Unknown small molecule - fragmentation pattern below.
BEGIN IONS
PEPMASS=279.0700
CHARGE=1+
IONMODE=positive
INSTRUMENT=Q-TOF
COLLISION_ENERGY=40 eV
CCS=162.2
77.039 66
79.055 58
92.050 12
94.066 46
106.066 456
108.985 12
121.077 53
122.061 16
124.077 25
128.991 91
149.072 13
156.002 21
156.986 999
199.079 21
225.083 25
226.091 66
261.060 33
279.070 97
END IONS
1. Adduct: [M+H]+
2. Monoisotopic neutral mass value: 278.0622
3. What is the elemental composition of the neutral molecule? C14H12ClFN2O
4. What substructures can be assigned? amide, benzene ring, pyridine, aryl fluoride, aryl chloride
5. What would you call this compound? 2-chloro-6-fluoro-N-[(6-methylpyridin-3-yl)methyl]benzamide
6. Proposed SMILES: Cc1ccc(CNC(=O)c2c(F)cccc2Cl)cn1
